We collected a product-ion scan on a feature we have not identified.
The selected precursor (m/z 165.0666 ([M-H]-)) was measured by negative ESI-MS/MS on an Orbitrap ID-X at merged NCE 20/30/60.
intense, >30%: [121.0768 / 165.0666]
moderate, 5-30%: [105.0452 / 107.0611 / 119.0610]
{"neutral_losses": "CO2 (carbon dioxide) to 121.0768, CH2O2 (formic acid (or H2O + CO)) to 119.0610", "formula": "C8H10N2O2", "smiles": "C1(c2ccn(CC(=O)O)n2)CC1"}
